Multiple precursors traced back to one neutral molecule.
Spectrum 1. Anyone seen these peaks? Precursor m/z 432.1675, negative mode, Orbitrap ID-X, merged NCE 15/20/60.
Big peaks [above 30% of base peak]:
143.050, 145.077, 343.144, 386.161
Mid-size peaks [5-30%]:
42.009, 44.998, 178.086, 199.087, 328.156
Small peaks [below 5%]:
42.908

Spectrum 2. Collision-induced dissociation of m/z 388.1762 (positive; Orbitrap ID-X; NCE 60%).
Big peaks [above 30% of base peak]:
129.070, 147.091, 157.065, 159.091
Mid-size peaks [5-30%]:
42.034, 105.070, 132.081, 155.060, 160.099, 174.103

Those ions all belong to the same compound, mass 387.1693 from 432.1675 as [M+HCOO]-, 387.1689 from 388.1762 as [M+H]+.
FORMULA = C22H21N5O2
FRAGMENTS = from the [M+H]+ precursor, 157.065 C11H9O+, 129.070 C10H9+, 105.070 C8H9+, 42.034 C2H4N+
SMILES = Cc1ccc(-n2nnnc2CNC(=O)COc2ccc3ccccc3c2)cc1C
